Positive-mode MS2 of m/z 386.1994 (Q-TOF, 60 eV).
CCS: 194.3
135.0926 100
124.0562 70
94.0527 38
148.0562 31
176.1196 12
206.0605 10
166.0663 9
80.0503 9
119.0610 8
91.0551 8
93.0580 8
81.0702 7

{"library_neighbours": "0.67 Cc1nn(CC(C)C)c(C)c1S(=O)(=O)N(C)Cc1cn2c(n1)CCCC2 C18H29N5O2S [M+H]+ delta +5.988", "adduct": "[M+H]+", "candidate_formulas": "C11H27N7O8 (0.0 ppm), C19H31NO5S (-0.4 ppm), C20H24FN5O2 (+1.9 ppm), C18H29FN3O3P (-2.4 ppm), C15H33ClN3O4P (+6.2 ppm); 57 CHNOPSFCl formulas within 10 ppm", "formula": "C20H24FN5O2", "precursor_ion": "C20H25FN5O2+", "fragments": "166.0663 C9H9FNO+; 148.0562 C9H7FN+; 124.0562 C7H7FN+", "smiles": "O=C(N)CCN(C(=O)CN1CCc2c(ncn2C2CC2)C1)c1ccc(F)cc1"}
